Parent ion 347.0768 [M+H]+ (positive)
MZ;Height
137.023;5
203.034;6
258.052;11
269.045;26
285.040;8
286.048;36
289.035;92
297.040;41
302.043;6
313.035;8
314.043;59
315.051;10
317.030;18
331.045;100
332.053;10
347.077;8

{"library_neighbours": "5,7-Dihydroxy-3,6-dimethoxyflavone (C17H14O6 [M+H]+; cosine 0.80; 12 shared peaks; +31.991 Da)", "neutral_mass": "346.0689", "formula": "C17H14O8", "np_class": "Shikimates and Phenylpropanoids; Flavonoids; Flavonols", "smiles": "COc1c(O)cc2oc(-c3ccc(O)c(O)c3)c(OC)c(=O)c2c1O", "name": "Axillarin", "reported_from": "Artemisia annua, Iva hayesiana and 57 more", "instrument": "Orbitrap ID-X", "collision_energy": "45% (normalized)"}
